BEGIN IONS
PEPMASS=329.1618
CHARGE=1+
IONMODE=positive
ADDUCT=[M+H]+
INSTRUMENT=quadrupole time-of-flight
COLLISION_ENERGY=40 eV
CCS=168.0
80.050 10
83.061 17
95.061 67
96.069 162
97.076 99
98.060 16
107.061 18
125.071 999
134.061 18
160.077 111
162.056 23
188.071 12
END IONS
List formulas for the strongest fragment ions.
160.077 C10H10NO+; 125.071 C6H9N2O+; 96.069 C5H8N2+
Fragment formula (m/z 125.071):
C6H9N2O+
Molecular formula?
C17H20N4O3
DBE:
10
What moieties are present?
amide; lactam; alcohol; benzene ring; pyrazole
Assigned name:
N-[2-hydroxy-1-(1-methyl-1H-pyrazol-4-yl)ethyl]-2-methyl-1-oxo-1,2,3,4-tetrahydroisoquinoline-4-carboxamide
Annotation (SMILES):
CN1CC(C(=O)NC(CO)c2cnn(C)c2)c2ccccc2C1=O
